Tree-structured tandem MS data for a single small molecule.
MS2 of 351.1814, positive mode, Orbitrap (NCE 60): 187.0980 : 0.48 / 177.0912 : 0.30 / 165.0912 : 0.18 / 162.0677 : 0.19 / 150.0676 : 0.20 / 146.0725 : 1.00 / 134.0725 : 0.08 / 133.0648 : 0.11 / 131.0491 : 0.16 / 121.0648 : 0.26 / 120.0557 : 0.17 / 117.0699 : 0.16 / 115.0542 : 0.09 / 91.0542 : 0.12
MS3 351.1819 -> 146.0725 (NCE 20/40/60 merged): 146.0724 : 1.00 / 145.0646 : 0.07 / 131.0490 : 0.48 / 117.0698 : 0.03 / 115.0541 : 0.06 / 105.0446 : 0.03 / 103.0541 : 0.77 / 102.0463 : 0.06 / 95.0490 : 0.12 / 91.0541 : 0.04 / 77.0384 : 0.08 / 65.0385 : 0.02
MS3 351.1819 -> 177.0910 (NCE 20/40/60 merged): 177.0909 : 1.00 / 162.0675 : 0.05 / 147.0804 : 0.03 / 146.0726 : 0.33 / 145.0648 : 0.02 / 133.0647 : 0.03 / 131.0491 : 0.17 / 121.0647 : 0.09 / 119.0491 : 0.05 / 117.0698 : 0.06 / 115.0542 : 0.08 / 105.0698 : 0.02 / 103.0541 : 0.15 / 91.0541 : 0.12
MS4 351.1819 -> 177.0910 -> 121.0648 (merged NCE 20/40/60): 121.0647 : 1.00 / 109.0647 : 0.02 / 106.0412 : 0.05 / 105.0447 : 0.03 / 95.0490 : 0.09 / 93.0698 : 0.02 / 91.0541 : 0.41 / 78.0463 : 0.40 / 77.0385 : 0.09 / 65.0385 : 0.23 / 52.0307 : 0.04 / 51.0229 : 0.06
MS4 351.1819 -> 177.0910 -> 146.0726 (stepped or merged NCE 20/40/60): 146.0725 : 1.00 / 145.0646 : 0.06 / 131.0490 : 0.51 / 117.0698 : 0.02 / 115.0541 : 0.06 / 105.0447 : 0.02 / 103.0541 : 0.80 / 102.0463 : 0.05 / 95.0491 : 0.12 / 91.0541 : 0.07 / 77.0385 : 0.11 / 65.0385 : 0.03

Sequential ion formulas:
C20H23N4O2+ -(C10H13N4O)-> C10H10O+
C20H23N4O2+ -(C9H10N4)-> C11H13O2+ -(C3H4O)-> C8H9O+
C20H23N4O2+ -(C9H10N4)-> C11H13O2+ -(CH3O)-> C10H10O+
adduct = [M+H]+
formula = C20H22N4O2
smiles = C1CC1c1cc2c(N3CCc4cc(OC)c(OC)cc4C3)nccn2n1
